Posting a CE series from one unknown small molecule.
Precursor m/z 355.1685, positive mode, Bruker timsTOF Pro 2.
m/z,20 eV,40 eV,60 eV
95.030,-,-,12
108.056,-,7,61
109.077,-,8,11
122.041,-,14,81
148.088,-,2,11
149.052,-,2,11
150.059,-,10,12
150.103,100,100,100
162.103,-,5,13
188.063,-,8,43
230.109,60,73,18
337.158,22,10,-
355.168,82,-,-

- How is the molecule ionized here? [M+H]+
- Which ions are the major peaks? 337.158 C18H18FN6+, 230.109 C13H13FN3+, 188.063 C10H7FN3+, 150.103 C8H12N3+, 95.030 C6H4F+
- Anyone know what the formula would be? C18H19FN6O
- Exam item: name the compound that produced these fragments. 3-{[1-(2-fluorophenyl)-1H-pyrazol-4-yl]amino}-1-(1-methyl-1H-pyrazol-4-yl)piperidin-2-one
- Molecular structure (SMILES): Cn1cc(N2CCCC(Nc3cnn(-c4ccccc4F)c3)C2=O)cn1
